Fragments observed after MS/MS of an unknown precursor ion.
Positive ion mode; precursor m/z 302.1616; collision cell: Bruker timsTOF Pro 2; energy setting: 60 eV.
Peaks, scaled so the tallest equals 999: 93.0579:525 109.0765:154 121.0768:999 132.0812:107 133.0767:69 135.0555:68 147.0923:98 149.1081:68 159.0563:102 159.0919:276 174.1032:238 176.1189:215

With [M+H]+ as the ion type, we get M = 302.1616 - 1.0073 = 301.1543.
The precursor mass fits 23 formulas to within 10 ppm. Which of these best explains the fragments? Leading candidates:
C15H19N5O2 +1.5 ppm, 100%
C12H20FN5O3 -2.3 ppm, 79%
C13H24N3O3P -4.0 ppm, 79%
C10H20ClN9 +4.3 ppm, 80%
C13H18F3N5 +9.6 ppm, 94%
Top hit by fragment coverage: C15H19N5O2 [+1.5 ppm, RDBE 9]
Peak-by-peak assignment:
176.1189 C10H14N3+, loss of C5H6N2O2
174.1032 C10H12N3+, loss of C5H8N2O2
159.0919 C10H11N2+, loss of C5H9N3O2
147.0923 C9H11N2+, loss of C6H9N3O2
133.0767 C8H9N2+, loss of C7H11N3O2
132.0812 C9H10N+, loss of C6H10N4O2
121.0768 C7H9N2+, loss of C8H11N3O2
109.0765 C6H9N2+, loss of C9H11N3O2
93.0579 C6H7N+, loss of C9H13N4O2
Fragment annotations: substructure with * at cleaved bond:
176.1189 *NC1(*)CCN(c2ccnc(C)c2)C1
174.1032 *NC1(*)CCN(c2ccnc(C)c2)C1
159.0919 *C1(*)CCN(c2ccnc(C)c2)C1
147.0923 *CCN(C*)c1ccnc(C)c1
Hence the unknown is CC(=O)NC1(c2nc(C)no2)CCN(c2ccnc(C)c2)C1, corresponding to C15H19N5O2.
Stereochemistry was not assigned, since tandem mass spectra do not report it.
